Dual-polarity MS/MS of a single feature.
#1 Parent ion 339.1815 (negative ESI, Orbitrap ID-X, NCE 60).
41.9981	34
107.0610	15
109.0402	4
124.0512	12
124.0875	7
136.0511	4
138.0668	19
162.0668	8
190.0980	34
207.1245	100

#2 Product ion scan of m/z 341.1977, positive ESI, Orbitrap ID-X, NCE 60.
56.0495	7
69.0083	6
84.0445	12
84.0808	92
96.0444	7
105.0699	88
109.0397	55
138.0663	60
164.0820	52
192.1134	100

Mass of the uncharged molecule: 340.1888 from 339.1815 as [M-H]-; 340.1904 from 341.1977 as [M+H]+.
FORMULA	C19H24N4O2
FRAGMENTS	from the [M+H]+ precursor, 192.1134 C10H14N3O+, 138.0663 C6H8N3O+, 109.0397 C5H5N2O+, 105.0699 C8H9+, 84.0808 C5H10N+
SMILES	Cc1ccc(CC(=O)NC2CCCN(c3nc(C)cc(=O)[nH]3)C2)cc1
